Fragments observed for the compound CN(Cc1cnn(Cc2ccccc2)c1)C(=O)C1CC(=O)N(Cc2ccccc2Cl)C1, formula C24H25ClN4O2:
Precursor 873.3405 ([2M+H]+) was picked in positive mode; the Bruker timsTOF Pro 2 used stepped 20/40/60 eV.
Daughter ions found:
# >30%
171.092 [C11H11N2+]; 437.174 [C24H26ClN4O2+]
# 5-30%
91.055 [C7H7+]; 125.016 [C7H6Cl+]; 279.090 [C14H16ClN2O2+]
# <5%
284.140 [C16H18N3O2+]
Ion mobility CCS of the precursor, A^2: 284.9
